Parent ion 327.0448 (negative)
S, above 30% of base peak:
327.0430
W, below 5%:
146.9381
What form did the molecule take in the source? [M-H]-. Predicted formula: C16H12N2O4S. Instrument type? Orbitrap ID-X. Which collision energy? NCE 20%.
